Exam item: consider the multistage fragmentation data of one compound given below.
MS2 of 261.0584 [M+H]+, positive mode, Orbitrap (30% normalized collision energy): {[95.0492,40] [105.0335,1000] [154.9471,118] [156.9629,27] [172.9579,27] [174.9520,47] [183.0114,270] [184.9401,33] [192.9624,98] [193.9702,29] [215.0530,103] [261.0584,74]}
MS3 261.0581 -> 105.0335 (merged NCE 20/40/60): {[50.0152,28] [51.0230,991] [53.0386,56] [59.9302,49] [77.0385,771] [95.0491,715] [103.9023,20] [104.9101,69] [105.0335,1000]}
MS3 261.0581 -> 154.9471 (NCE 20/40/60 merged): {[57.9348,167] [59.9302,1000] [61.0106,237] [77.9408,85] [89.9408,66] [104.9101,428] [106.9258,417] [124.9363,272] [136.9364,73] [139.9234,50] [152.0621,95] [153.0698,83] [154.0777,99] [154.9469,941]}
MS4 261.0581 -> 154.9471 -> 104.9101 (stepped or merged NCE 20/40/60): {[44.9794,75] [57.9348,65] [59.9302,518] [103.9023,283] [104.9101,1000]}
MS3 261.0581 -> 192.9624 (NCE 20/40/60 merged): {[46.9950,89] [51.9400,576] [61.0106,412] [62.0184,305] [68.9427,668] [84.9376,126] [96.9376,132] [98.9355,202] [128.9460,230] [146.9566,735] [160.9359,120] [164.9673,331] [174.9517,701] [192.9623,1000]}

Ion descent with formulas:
C14H13O3S+ -(C7H8O2S)-> C7H5O+
Elemental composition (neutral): C14H12O3S
What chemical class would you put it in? Organooxygen compounds / Carbonyl compounds
Annotated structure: CC(C(=O)O)c1ccc(C(=O)c2ccccc2)s1
Identified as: tiaprofenic acid
